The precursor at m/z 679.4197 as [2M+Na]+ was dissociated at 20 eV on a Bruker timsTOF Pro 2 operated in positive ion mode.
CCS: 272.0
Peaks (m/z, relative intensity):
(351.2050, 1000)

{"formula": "C20H28N2O2"}
